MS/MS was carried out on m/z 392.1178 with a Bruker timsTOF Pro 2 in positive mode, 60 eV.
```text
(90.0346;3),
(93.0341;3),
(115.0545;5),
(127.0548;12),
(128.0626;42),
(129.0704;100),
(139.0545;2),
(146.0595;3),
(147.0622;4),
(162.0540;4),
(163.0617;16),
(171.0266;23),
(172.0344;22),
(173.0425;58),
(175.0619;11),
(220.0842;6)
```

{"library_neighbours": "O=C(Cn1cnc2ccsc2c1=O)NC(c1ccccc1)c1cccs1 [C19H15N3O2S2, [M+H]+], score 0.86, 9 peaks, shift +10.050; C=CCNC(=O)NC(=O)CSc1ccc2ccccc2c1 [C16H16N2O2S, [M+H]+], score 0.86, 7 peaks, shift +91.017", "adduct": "[M+H]+", "formula": "C20H17N5O2S", "fragments": "220.0842 C9H10N5O2+, 175.0619 C8H7N4O+, 173.0425 C11H9S+, 172.0344 C11H8S+, 171.0266 C11H7S+, 163.0617 C7H7N4O+, 162.0540 C9H8NO2+, 146.0595 C9H8NO+", "groups": "amide; benzene ring; thiophene", "smiles": "O=C(COc1ccc(-n2cnnn2)cc1)NC(c1ccccc1)c1cccs1"}
